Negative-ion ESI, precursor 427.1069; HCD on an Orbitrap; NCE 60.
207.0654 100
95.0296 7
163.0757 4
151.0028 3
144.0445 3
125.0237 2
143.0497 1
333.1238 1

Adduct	[M+Cl]-
Candidate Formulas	C28H18F2 (-0.4 ppm), C22H20N2O5 (+0.7 ppm), C14H30ClFN2O3S2 (+1.2 ppm), C9H23Cl2FN10O2 (+2.2 ppm), C12H21FN8O4S (-4.0 ppm); 70 CHNOPSFCl formulas within 5 ppm
Formula	C22H20N2O5
Smiles	CC1(C)CC(=O)c2c(O)cc(OCC(=O)Nc3cccc4ncccc34)cc2O1
